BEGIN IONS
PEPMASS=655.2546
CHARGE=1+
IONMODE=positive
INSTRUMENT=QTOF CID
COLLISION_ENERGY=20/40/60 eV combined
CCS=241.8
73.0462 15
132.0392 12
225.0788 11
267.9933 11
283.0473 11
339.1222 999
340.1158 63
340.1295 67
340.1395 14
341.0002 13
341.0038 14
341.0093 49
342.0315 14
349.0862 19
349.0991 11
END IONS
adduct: [2M+Na]+
formula: C16H17FN4O2
smiles: CN1CCC(N(C)c2nccc(Oc3ccc(F)cc3)n2)C1=O
